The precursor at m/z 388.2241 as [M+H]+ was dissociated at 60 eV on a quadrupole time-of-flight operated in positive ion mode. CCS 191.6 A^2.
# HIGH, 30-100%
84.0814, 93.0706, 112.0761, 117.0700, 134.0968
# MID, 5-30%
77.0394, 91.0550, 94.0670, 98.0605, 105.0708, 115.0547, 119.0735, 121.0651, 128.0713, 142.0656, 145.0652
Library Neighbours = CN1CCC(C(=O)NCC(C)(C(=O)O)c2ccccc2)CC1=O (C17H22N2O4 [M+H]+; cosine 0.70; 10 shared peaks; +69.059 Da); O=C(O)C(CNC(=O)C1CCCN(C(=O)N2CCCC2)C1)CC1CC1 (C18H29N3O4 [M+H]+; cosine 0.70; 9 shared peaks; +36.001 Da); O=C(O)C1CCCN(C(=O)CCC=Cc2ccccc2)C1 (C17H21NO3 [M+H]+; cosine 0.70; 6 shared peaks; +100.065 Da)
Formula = C21H29N3O4
Fragments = 134.0968 C9H12N+, 117.0700 C9H9+, 112.0761 C6H10NO+, 93.0706 C7H9+, 84.0814 C5H10N+
Diagnostic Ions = 91.0550 = benzyl/tropylium; 84.0814 = tetrahydropyridinium (piperidine type); 77.0394 = phenyl
Smiles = Cc1ccc(C(CNC(=O)C2CCN(C(=O)N3CCCC3)CC2)C(=O)O)cc1
